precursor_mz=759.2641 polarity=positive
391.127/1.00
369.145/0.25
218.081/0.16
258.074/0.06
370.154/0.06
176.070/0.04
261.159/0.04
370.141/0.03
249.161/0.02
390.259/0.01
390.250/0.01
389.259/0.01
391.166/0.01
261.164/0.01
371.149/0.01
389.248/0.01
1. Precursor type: [2M+Na]+
2. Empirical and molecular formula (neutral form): C20H20N2O5
3. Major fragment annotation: 391.127 C20H20N2NaO5+, 218.081 C12H12NO3+, 176.070 C10H10NO2+
4. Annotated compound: 2-[3-(2-methyl-3-oxo-3,4-dihydro-2H-1,4-benzoxazin-4-yl)propanamido]-2-phenylacetic acid
5. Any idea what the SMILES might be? CC1Oc2ccccc2N(CCC(=O)NC(C(=O)O)c2ccccc2)C1=O
6. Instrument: Bruker timsTOF Pro 2
7. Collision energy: stepped 20/40/60 eV
8. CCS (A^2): 270.1
